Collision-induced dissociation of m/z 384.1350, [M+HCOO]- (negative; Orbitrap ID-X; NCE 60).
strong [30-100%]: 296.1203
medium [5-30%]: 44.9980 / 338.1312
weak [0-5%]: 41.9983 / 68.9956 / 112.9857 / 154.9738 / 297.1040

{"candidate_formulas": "C12H15F2N9O (+0.1 ppm), C14H18F5N3O (-0.6 ppm), C14H21N5O3S (+0.8 ppm), C22H17N3O (-1.1 ppm), C9H21F4N5O2S (+4.7 ppm); 25 CHNOPSFCl formulas within 5 ppm", "formula": "C22H17N3O", "smiles": "CC(=O)Nc1ccc2nc(-c3ccccc3)c(-c3ccccc3)nc2c1"}
